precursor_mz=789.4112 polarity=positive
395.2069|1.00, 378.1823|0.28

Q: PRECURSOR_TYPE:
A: [2M+H]+
Q: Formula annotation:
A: C22H26N4O3
Q: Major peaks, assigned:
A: 395.2069 C22H27N4O3+, 378.1823 C22H24N3O3+
Q: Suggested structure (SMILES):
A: CCn1c(=O)[nH]c2cc(C(=O)NCC(N)c3ccc(C(C)C)cc3)ccc2c1=O
Q: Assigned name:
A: N-{2-amino-2-[4-(propan-2-yl)phenyl]ethyl}-3-ethyl-2,4-dioxo-1,2,3,4-tetrahydroquinazoline-7-carboxamide
Q: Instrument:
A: Bruker timsTOF Pro 2
Q: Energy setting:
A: 20 eV
Q: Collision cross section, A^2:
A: 230.2
